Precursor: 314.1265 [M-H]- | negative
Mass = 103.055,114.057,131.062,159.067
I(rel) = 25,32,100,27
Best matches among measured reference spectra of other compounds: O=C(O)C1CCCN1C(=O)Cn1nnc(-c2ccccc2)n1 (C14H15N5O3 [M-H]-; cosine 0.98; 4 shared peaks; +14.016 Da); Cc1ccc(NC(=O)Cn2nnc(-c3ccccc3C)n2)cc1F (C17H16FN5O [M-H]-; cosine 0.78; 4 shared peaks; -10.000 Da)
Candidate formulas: C15H17N5O3 (+2.0 ppm), C14H22ClN3O3 (-3.8 ppm), C9H18N9O2P (+5.3 ppm); 36 CHNOPSFCl formulas within 10 ppm
From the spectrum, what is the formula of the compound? C15H17N5O3
Composition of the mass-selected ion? C15H16N5O3-
How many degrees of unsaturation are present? 10
2D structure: Cc1ccc(-c2nnn(CC(=O)N3CCCC3C(=O)O)n2)cc1
Which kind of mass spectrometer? Bruker timsTOF Pro 2
Collision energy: 40 eV
Collision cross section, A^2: 184.9
